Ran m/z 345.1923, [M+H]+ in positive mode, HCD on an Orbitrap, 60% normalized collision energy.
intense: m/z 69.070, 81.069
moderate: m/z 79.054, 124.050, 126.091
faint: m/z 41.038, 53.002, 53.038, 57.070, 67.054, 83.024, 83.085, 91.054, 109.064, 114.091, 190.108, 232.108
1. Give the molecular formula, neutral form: C18H24N4O3
2. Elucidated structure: Cc1nc(-c2noc(C3CCC(NC(=O)C4CCCC4)CC3)n2)co1
